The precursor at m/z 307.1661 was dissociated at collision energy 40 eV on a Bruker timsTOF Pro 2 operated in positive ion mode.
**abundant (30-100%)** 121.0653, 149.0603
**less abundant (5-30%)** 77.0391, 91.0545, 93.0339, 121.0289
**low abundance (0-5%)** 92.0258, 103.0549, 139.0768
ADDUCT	[M+H]+
FORMULA	C16H22N2O4
SMILES	CCOc1cccc(C(=O)N2CCOC(CNC(C)=O)C2)c1
